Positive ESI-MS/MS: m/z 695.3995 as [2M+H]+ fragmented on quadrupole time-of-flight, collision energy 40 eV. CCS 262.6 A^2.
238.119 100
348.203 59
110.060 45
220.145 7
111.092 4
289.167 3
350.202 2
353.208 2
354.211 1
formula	C17H25N5O3
fragments	348.203 C17H26N5O3+; 238.119 C11H16N3O3+; 220.145 C12H18N3O+; 111.092 C6H11N2+; 110.060 C6H8NO+
rdbe	8
groups	lactam; imide; urea; pyrazole
smiles	Cc1nn(C)c(C)c1C1C(CN2C(=O)NC(C)(C)C2=O)CC(=O)N1C
